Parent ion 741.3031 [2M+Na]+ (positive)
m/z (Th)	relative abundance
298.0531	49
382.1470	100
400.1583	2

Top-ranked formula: C17H26FNO4S. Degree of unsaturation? 5. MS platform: Bruker timsTOF Pro 2. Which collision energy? 60 eV. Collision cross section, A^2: 285.5.
